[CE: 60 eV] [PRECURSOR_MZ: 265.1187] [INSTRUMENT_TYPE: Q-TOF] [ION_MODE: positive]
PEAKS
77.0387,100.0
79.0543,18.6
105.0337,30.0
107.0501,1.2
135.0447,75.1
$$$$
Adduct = [M+H]+
Formula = C13H16N2O4
Precursor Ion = C13H17N2O4+
Diagnostic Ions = 135.0447 = methylenedioxybenzyl or methoxybenzoyl; 77.0387 = phenyl
Groups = amide, secondary amine, benzene ring, morpholine
Smiles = O=C(NCc1ccc2c(c1)OCO2)C1CNCCO1
